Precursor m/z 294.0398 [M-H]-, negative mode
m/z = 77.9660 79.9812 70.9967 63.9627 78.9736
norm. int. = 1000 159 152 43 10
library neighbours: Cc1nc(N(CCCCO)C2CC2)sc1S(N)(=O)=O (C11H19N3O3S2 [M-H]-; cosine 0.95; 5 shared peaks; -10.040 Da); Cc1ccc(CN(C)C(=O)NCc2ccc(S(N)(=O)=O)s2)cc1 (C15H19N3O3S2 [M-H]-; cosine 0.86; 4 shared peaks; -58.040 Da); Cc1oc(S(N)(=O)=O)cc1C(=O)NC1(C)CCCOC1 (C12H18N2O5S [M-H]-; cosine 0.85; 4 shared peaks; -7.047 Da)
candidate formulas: C7H15ClFNO8 (+0.2 ppm), C9H14FN3O3S2 (+3.4 ppm), C6H13ClF3N5OS (-3.6 ppm), C8H9F3N5O2P (+8.4 ppm); 54 CHNOPSFCl formulas within 10 ppm
formula: C9H14FN3O3S2
groups: alcohol; sulfonamide; pyrrolidine; thiazole
smiles: Cc1nc(N2CC(F)CC2CO)sc1S(N)(=O)=O
instrument: Bruker timsTOF Pro 2
collision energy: 60 eV
ccs: 165.9
